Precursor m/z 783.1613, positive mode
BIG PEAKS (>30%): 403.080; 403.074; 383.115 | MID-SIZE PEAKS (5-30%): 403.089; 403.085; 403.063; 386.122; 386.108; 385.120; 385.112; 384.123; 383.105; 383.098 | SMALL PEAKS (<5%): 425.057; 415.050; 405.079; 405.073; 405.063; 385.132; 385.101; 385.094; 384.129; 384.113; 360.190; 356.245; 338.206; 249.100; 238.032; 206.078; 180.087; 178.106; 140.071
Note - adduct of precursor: [2M+Na]+
Exact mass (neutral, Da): 380.0864
Provide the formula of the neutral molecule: C17H20N2O4S2
Structural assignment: O=S(=O)(NC1CCN(S(=O)(=O)c2ccccc2)CC1)c1ccccc1
Which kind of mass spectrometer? Bruker timsTOF Pro 2
CE: 60 eV
Collision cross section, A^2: 263.8
